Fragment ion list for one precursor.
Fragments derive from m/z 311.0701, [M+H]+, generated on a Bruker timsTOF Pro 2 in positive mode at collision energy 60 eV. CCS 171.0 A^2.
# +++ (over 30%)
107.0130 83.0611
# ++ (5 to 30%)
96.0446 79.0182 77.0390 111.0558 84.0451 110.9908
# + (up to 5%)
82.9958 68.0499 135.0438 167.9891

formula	C13H14N2O5S
name	N-[(4-methyl-1,3-oxazol-5-yl)methyl]-2,3-dihydro-1,4-benzodioxine-5-sulfonamide
smiles	Cc1ncoc1CNS(=O)(=O)c1cccc2c1OCCO2
